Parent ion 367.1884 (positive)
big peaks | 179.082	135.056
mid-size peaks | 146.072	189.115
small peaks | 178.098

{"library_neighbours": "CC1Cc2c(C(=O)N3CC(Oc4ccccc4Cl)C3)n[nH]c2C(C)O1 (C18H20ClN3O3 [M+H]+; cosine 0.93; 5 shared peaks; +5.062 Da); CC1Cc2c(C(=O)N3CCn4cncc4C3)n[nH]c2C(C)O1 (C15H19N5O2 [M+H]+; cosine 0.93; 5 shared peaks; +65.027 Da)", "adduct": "[M+H]+", "neutral_mass": "366.1804", "formula": "C19H22N6O2", "smiles": "C1CN(c2cc(C#N)ccn2)CCN1C(=O)c1n[nH]c2c1CC(C)OC2C", "instrument": "Bruker timsTOF Pro 2", "collision_energy": "40 eV", "ccs": "191.8"}
